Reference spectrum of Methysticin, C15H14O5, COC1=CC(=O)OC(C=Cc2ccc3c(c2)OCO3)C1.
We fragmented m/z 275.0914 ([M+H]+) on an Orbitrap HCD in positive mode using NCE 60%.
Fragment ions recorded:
{[103.0539,100%] [159.0440,82%] [141.0697,22%] [139.0541,22%] [115.0540,18%] [117.0332,10%] [167.0493,9%] [135.0439,9%] [95.0488,8%] [131.0490,8%] [129.0697,7%] [68.9967,7%] [128.0619,6%] [143.0489,6%] [157.0646,6%] [94.0410,5%]}
